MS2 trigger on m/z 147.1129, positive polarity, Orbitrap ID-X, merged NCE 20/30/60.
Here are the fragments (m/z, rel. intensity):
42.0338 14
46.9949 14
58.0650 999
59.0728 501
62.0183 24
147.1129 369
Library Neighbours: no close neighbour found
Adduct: [M]+
Formula: C6H15N2O2+
Smiles: C[N+](C)(C)NCCC(=O)O
Name: Mildronate
